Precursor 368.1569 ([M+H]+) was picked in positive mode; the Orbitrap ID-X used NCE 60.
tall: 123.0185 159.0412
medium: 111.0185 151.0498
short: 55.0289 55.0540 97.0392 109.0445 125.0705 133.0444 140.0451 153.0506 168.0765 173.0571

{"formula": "C18H20F3N3O2", "smiles": "CC(C)C(NC(=O)c1cnn2c1OCCC2)c1cccc(C(F)(F)F)c1"}
